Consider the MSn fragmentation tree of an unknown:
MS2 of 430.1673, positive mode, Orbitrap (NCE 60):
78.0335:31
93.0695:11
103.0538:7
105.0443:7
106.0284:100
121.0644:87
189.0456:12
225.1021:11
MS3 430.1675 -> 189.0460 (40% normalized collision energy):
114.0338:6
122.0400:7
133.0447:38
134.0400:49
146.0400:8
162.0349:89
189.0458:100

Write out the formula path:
C24H21FN5O2+ -(C14H15N3O)-> C10H6FN2O+
{"adduct": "[M+H]+", "formula": "C24H20FN5O2", "smiles": "CC(NC(=O)c1cn[nH]c1-c1ccccc1F)c1ccc(NC(=O)c2ccncc2)cc1"}
